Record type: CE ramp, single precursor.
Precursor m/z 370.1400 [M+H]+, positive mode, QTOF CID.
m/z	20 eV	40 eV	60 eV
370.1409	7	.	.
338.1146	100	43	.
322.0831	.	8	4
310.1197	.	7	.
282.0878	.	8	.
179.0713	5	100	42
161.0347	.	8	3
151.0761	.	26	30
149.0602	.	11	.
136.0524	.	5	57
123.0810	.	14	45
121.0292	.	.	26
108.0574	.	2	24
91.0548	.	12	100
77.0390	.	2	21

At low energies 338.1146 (C18H16N3O4+) dominates the spectrum; 91.0548 (C7H7+) does so at high energies.
- Can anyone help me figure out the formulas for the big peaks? 338.1146 C18H16N3O4+; 179.0713 C10H11O3+; 151.0761 C9H11O2+; 149.0602 C9H9O2+; 123.0810 C8H11O+; 91.0548 C7H7+; 77.0390 C6H5+
- What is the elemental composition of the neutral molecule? C19H19N3O5
- Connectivity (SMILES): c1(C(=O)Nc2ccc3[nH]nc(C(=O)OC)c3c2)cc(OC)c(C)c(OC)c1
